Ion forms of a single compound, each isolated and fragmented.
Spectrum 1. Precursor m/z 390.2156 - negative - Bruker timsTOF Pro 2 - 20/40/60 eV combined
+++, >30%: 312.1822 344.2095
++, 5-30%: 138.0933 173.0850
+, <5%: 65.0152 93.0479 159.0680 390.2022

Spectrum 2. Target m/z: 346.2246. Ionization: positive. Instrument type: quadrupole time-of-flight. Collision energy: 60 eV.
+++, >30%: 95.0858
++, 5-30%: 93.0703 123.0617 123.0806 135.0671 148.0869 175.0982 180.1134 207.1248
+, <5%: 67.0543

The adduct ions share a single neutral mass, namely 345.2174 from 390.2156 as [M+HCOO]-; 345.2173 from 346.2246 as [M+H]+.
Formula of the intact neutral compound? C18H27N5O2
What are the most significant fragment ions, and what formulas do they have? from the [M+HCOO]- precursor, 344.2095 C18H26N5O2-, 312.1822 C17H22N5O-, 173.0850 C9H9N4-, 159.0680 C8H7N4-, 138.0933 C8H12NO-
Assigned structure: C1C(OC)CC(CNC(=O)C(C)=C2CCCC2)N1c1cc(N)ncn1
